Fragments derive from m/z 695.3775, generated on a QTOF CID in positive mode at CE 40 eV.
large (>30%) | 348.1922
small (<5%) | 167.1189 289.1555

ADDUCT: [2M+H]+
FRAGMENTS: 348.1922 C18H26N3O4+; 167.1189 C9H15N2O+
FORMULA: C18H25N3O4
SMILES: CNC(=O)C12CCOCC1CN(C(=O)c1cc(O)nc(C(C)C)c1)C2
